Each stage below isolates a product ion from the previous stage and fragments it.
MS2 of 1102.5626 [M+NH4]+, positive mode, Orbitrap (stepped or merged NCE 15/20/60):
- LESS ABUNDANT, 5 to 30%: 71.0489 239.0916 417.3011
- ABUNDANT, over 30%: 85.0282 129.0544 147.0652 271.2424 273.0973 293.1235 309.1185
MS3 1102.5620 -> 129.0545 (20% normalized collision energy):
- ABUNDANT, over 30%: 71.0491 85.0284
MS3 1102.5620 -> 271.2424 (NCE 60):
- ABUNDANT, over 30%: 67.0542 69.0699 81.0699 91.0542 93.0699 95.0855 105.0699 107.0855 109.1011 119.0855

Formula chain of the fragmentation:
C50H88NO25+ -(C44H79NO22)-> C6H9O3+
- Determine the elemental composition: C50H84O25
- Chemotaxonomic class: Terpene glycosides
- Elucidated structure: C=CC(C)(CCC=C(C)CCC=C(C)CCC=C(C)COC1OC(C)C(O)C(OC2OC(COC3OC(C)C(O)C(O)C3O)C(O)C(O)C2O)C1O)OC1OC(CO)C(O)C(O)C1OC1OC(CO)C(O)C(O)C1O
- What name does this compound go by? Capsianoside ii
- Name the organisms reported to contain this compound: Capsicum annuum
